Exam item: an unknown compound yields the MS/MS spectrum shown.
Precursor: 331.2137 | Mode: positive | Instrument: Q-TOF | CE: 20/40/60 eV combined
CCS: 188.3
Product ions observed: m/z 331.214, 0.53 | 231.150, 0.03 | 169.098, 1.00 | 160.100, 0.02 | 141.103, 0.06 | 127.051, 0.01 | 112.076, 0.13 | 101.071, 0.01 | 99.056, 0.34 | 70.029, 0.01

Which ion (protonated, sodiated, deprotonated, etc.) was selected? [M+H]+
Assigned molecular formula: C18H26N4O2
What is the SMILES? O=C1CN(C(=O)CCCN2CCN(c3ccccc3)CC2)CCN1
